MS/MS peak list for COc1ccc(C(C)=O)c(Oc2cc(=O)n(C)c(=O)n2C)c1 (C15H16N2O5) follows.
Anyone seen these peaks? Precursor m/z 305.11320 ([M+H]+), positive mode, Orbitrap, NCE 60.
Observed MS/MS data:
**+++ [over 30%]** 82.02858 121.06467 [C8H9O+] 151.03886 [C8H7O3+] 230.08122
**++ [5 to 30%]** 206.08110 91.05410 [C7H7+] 95.04901 [C6H7O+] 203.07007 187.06271 215.05762 [C12H9NO3+] 149.05949 [C9H9O2+] 217.04950 191.05742 124.03919 [C6H6NO2+] 96.04427 145.06461 67.01774
**+ [up to 5%]** 55.01776 77.03845 [C6H5+] 78.04626 [C6H6+]
